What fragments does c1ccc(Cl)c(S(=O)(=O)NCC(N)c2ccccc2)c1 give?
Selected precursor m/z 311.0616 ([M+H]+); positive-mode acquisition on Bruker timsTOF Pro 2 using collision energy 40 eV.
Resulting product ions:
strong (>30%): 111.000 118.066
medium (5-30%): 91.054 119.073 139.006 174.961
weak (<5%): 75.023 117.057
CCS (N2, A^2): 170.4
